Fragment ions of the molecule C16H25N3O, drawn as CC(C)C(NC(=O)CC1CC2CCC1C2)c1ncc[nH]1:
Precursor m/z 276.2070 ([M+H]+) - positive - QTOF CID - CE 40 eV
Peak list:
STRONG (30-100%) at m/z 123.092 [C7H11N2+].
MEDIUM (5-30%) at m/z 95.086 [C7H11+] 108.069 [C6H8N2+] 109.102 [C8H13+].
WEAK (0-5%) at m/z 67.055 [C5H7+] 69.046 [C3H5N2+] 81.046 [C4H5N2+] 82.053 [C4H6N2+] 107.061 [C6H7N2+] 154.123 [C9H16NO+].
Ion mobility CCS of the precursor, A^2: 172.4
